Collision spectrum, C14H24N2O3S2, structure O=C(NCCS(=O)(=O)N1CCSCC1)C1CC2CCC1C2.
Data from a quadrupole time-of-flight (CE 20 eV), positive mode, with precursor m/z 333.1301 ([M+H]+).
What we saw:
+++ >30%	230.0854
++ 5-30%	104.0533, 211.0574
+ <5%	95.0860, 123.0813
